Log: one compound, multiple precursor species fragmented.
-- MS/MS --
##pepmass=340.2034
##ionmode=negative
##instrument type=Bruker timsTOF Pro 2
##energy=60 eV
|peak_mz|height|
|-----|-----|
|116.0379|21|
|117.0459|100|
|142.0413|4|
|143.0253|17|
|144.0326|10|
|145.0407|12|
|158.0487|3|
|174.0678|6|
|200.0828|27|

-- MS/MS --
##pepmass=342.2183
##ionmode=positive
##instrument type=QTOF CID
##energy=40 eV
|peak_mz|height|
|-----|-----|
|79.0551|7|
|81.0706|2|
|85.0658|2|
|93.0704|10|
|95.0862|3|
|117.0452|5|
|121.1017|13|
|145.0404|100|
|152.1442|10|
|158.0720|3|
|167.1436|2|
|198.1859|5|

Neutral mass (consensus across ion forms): 341.2107 from 340.2034 as [M-H]-; 341.2110 from 342.2183 as [M+H]+
1. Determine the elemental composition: C20H27N3O2
2. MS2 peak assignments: from the [M+H]+ precursor, 152.1442 C10H18N+; 145.0404 C8H5N2O+; 121.1017 C9H13+; 93.0704 C7H9+; 79.0551 C6H7+
3. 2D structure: CCOC1CC(N(C)C(=O)c2c[nH]c3cccnc23)C12CCCCC2
